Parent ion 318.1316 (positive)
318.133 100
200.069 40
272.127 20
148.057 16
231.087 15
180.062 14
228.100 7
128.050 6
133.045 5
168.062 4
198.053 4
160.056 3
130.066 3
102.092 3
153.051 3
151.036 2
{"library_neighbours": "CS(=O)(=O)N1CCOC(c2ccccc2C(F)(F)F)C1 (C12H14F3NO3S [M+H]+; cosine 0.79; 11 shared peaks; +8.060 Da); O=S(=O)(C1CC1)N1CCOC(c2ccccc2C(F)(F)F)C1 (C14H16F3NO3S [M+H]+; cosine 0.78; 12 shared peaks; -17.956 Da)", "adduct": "[M+H]+", "candidate_formulas": "C10H24NO8P (+1.2 ppm), C15H18F3NO3 (+1.4 ppm), C10H21F2N3O4S (+7.1 ppm), C10H25ClN3O4P (-8.8 ppm); 47 CHNOPSFCl formulas within 10 ppm", "formula": "C15H18F3NO3", "fragments": "272.127 C14H17F3NO+; 231.087 C11H12F3NO+; 200.069 C10H9F3N+", "name": "2-{2-[2-(trifluoromethyl)phenyl]morpholin-4-yl}butanoic acid", "smiles": "c1cccc(C2CN(C(CC)C(=O)O)CCO2)c1C(F)(F)F", "instrument": "Bruker timsTOF Pro 2", "collision_energy": "20/40/60 eV combined", "ccs": "166.3"}
